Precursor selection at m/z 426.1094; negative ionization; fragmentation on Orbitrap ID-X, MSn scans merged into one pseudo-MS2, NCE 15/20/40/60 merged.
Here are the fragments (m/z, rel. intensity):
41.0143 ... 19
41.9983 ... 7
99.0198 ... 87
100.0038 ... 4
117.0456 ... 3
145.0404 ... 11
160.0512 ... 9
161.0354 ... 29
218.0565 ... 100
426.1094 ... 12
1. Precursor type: [M-H]-
2. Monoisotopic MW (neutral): 427.1168
3. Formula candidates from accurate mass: C24H17N3O5 (-0.3 ppm), C11H24F3N5O5S2 (-1.0 ppm), C12H17F4N9O2S (+1.1 ppm), C17H31ClNO3PS2 (-1.1 ppm); 114 CHNOPSFCl formulas within 5 ppm
4. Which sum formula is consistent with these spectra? C24H17N3O5
5. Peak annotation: 218.0565 C10H8N3O3-, 160.0512 C8H6N3O-, 145.0404 C8H5N2O-, 41.9983 CNO-, 41.0143 CHN2-
6. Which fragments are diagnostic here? 41.9983 = cyanate
7. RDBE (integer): 18
8. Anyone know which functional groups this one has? ester; amide; benzene ring; furan
9. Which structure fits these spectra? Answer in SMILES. O=C(COC(=O)Cc1coc2ccc3ccccc3c12)Nc1nnc(-c2ccccc2)o1
10. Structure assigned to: LtaS-IN-1
